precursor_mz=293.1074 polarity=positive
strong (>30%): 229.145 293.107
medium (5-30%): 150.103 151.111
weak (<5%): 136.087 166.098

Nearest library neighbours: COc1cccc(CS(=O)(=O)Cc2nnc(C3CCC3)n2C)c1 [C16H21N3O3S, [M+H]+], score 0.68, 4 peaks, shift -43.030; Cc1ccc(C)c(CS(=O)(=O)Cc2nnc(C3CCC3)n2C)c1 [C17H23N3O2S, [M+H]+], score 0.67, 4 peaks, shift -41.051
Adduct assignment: [M+H]+
MolecularFormula: C13H16N4O2S
Major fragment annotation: 150.103 C8H12N3+
What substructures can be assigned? sulfone, pyridine
Give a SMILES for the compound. O=S(=O)(Cc1nnc2n1CCCCC2)c1ccccn1
MS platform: Bruker timsTOF Pro 2
Energy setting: 20 eV
Collision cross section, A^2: 162.1
